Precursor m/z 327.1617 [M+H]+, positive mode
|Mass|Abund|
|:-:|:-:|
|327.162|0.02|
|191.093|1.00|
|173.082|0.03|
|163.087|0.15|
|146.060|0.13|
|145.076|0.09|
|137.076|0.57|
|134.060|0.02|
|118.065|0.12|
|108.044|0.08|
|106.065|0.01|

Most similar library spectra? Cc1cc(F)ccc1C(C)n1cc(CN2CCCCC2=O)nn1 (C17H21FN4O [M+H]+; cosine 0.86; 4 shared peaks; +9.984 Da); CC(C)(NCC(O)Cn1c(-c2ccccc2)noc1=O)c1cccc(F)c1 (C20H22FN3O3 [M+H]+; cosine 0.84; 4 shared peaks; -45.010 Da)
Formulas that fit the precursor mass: C18H19FN4O (+0.4 ppm), C10H21ClF2N8 (-0.5 ppm), C11H27N4O3PS (+0.8 ppm), C14H24F2O6 (+1.0 ppm); 18 CHNOPSFCl formulas within 5 ppm
Which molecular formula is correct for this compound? C18H19FN4O
Write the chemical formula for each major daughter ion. 191.093 C9H11N4O+, 137.076 C9H10F+, 108.044 C6H6NO+
Proposed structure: Cc1cc(F)ccc1C(C)n1cc(CC(O)c2ccccn2)nn1
MS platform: Orbitrap ID-X
Energy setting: NCE 20
